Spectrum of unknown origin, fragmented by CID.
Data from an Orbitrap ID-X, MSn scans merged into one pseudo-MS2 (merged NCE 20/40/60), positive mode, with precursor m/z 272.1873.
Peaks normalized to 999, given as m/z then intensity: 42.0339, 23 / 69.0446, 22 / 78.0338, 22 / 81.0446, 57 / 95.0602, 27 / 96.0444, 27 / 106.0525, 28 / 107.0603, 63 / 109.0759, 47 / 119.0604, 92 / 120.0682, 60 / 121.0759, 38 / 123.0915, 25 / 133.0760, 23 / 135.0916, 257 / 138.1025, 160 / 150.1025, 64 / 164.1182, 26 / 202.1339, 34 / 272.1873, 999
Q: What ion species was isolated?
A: [M+H]+
Q: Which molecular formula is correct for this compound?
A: C15H21N5
Q: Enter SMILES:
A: CCc1cc(N2CCC(c3ncc[nH]3)CC2)nc(C)n1
